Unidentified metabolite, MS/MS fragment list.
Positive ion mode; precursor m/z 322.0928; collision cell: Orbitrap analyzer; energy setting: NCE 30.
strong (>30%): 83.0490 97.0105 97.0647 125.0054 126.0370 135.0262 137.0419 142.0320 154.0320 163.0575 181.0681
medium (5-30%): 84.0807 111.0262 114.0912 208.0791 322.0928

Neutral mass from [M+H]+: 322.0928 - 1.0073 = 321.0855 Da.
31 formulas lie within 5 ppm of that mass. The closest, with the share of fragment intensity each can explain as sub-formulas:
C16H19NO2S2 -0.6 ppm, 100%
C13H17F2NO4S +2.8 ppm, 100%
C13H20FNO3S2 -4.2 ppm, 100%
C9H16FN7OS2 +4.2 ppm, 100%
Candidate C16H19NO2S2 preferred (-0.6 ppm, RDBE 8); candidates such as C13H17F2NO4S achieve the same coverage only with more heteroatom kinds.
Peak-by-peak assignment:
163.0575 C10H11S+, loss of C6H9NO2S
142.0320 C6H8NOS+, loss of C10H12OS
126.0370 C6H8NS+, loss of C10H12O2S
125.0054 C6H5OS+, loss of C10H15NOS
97.0105 C5H5S+, loss of C11H15NO2S
Fragment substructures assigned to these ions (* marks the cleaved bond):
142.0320 *NC(=O)Cc1cccs1
125.0054 *C(=O)Cc1cccs1
97.0105 *Cc1cccs1
Our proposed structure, c1csc(C2(CNC(=O)Cc3cccs3)CCOCC2)c1, matches the formula C16H19NO2S2.
